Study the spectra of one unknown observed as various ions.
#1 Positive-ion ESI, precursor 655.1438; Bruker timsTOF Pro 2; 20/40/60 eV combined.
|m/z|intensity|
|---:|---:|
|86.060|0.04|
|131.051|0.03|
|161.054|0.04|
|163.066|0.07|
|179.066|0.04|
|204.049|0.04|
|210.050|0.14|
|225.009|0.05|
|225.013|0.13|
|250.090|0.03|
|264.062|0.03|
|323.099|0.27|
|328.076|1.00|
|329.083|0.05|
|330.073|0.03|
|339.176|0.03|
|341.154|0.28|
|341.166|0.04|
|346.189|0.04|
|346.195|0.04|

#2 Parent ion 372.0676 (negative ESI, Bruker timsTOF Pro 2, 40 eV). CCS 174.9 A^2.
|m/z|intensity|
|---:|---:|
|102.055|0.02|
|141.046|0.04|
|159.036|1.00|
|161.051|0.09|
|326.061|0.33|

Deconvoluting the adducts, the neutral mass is 327.0683 from 655.1438 as [2M+H]+, 327.0694 from 372.0676 as [M+HCOO]-.
What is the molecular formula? C13H14FN3O4S. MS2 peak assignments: from the [2M+H]+ precursor, 328.076 C13H15FN3O4S+; 210.050 C9H9FN3S+; 163.066 C9H8FN2+; 86.060 C4H8NO+. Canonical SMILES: O=S(=O)(c1cnn(-c2ccccc2F)c1)N1CC(O)C(O)C1.
